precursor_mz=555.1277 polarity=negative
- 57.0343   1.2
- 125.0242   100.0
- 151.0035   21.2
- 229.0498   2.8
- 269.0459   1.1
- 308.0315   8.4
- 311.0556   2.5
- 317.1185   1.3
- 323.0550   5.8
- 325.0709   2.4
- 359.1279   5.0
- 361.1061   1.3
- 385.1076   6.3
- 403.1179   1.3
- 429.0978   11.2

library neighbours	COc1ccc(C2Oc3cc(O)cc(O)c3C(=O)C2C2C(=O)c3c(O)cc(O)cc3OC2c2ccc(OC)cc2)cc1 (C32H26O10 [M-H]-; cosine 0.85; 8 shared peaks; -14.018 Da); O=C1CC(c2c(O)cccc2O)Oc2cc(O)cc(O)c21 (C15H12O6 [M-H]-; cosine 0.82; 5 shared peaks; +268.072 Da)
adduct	[M-H]-
neutral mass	556.1369
formula	C31H24O10
precursor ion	C31H23O10-
fragments	429.0978 C25H17O7-, 151.0035 C7H3O4-, 125.0242 C6H5O3-
class	Biflavonoids and polyflavonoids
np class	Shikimates and Phenylpropanoids / Flavonoids
groups	ketone; phenol; methoxy; benzene ring
smiles	COc1ccc(C2Oc3cc(O)cc(O)c3C(=O)C2C2C(=O)c3c(O)cc(O)cc3OC2c2ccc(O)cc2)cc1
name	Sikokianin C
main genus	Wikstroemia
instrument	Orbitrap ID-X
collision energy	NCE 30%
